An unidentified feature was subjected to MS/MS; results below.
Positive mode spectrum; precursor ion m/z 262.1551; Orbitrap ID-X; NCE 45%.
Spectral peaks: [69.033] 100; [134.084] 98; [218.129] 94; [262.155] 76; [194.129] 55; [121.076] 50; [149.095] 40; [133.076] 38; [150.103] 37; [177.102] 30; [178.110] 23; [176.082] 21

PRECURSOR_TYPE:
[M+H]+
What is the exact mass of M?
261.1477
Chemical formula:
C14H19N3O2
rdbe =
7
Functional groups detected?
amide, aniline nitrogen, pyridine, morpholine
What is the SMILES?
O=C(NCc1ccnc(N2CCOCC2)c1)C1CC1
